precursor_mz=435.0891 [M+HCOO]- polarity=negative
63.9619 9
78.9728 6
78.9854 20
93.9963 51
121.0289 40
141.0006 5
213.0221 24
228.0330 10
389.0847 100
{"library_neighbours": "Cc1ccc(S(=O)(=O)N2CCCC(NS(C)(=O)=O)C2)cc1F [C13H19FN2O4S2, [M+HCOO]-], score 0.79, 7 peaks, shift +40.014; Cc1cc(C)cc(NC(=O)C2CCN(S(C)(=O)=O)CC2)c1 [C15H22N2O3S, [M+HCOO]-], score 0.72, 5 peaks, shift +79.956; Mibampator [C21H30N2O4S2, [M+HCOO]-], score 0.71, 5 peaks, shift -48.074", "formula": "C15H22N2O6S2", "fragments": "228.0330 C9H10NO4S-; 213.0221 C9H9O4S-; 121.0289 C7H5O2-; 93.9963 CH4NO2S-; 78.9854 CH3O2S-", "smiles": "CCOC(=O)c1cccc(S(=O)(=O)N2CCCC(NS(C)(=O)=O)C2)c1", "instrument": "Orbitrap ID-X", "collision_energy": "NCE 20/30/60 merged"}
